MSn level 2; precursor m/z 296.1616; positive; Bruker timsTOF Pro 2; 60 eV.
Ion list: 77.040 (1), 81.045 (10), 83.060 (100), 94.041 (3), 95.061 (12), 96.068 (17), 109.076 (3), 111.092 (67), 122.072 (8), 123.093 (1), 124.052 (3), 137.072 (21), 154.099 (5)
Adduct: [M+H]+
Formula: C14H21N3O4
Groups: carboxylic acid, amide, pyrazole
Smiles: CCc1cc(C(=O)NC2(CC(=O)O)CCOCC2)n(C)n1
